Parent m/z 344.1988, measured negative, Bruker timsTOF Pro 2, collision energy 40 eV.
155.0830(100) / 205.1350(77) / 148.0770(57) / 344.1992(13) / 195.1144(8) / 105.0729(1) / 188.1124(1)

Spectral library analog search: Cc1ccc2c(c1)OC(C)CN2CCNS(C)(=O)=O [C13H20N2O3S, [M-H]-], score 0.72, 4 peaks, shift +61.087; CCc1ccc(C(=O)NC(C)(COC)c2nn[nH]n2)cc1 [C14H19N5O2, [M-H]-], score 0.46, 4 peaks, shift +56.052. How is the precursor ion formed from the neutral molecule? [M-H]-. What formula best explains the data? C19H27N3O3. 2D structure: CCc1ccc(C(=O)NC(C)CNC(=O)C2CCCC(=O)N2C)cc1.
